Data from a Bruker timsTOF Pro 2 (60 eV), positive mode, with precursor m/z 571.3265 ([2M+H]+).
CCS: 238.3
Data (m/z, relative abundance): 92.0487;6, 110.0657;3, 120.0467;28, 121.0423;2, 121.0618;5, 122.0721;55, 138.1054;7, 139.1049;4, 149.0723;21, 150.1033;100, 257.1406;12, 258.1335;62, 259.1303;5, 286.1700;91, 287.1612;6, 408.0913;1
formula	C15H19N5O
fragments	258.1335 C13H16N5O+, 257.1406 C14H17N4O+, 150.1033 C8H12N3+, 149.0723 C8H9N2O+, 122.0721 C6H8N3+
smiles	Cc1cncc(C(=O)NCc2nnc(C3CCC3)n2C)c1
